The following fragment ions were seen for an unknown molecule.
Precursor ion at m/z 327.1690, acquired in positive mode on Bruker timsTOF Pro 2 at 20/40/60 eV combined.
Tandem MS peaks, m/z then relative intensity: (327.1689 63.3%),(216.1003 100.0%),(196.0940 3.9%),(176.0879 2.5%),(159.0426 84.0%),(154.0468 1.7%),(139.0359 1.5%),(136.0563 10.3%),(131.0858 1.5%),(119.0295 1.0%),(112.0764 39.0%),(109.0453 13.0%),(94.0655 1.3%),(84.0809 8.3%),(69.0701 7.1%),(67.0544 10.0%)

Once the [M+H]+ adduct is accounted for, M = 327.1690 - 1.0073 = 326.1617 Da.
Entry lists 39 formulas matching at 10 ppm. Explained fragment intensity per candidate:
C12H27N2O6P +3.2 ppm, 90%
C17H21F3N2O +3.5 ppm, 100%
C15H18N8O +4.2 ppm, 91%
C14H22N4O5 +8.3 ppm, 91%
The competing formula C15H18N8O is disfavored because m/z 109.0453, explained by C17H21F3N2O as C7H6F+, is not a subformula ion of it.
Note: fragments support C17H21F3N2O best. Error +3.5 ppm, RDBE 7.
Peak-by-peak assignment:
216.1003 C11H13F3N+, loss of C6H9NO
159.0426 C8H6F3+, loss of C9H16N2O
112.0764 C6H10NO+, loss of C11H12F3N
109.0453 C7H6F+, loss of C10H16F2N2O
84.0809 C5H10N+, loss of C12H12F3NO
69.0701 C5H9+, loss of C12H13F3N2O
67.0544 C5H7+, loss of C12H15F3N2O
Fragment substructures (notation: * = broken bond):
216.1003 *N(Cc1ccccc1C(F)(F)F)C1CC1
159.0426 *Cc1ccccc1C(F)(F)F
112.0764 *C(=O)C1CCC(N)C1
84.0809 *C1CCC(N)C1
Solution: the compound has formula C17H21F3N2O and SMILES NC1CCC(C(=O)N(Cc2ccccc2C(F)(F)F)C2CC2)C1.
